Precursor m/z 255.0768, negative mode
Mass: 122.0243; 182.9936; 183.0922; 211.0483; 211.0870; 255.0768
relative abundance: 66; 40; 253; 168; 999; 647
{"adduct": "[M-H]-", "neutral_mass": "256.0848", "formula": "C14H12N2O3", "precursor_ion": "C14H11N2O3-", "fragments": "211.0870 C13H11N2O-, 183.0922 C12H11N2-", "name": "3-methyl-2-(pyridine-4-amido)benzoic acid", "smiles": "Cc1cccc(C(=O)O)c1NC(=O)c1ccncc1", "instrument": "Orbitrap ID-X", "collision_energy": "20% (normalized)"}
